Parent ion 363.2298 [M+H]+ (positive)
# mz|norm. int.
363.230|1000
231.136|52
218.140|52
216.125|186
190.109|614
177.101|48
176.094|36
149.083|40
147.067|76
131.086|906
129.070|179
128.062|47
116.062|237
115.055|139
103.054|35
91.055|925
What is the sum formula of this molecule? C21H26N6
Peak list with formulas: 190.109 C9H12N5+; 131.086 C10H11+; 91.055 C7H7+
Diagnostic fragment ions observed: 91.055 = benzyl/tropylium
Canonical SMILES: Cc1nc(N2CCN(Cc3ccccc3C3CC3)CC2)c2cnn(C)c2n1
Instrument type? Bruker timsTOF Pro 2
Collision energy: 20/40/60 eV combined
Collision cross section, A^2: 197.1
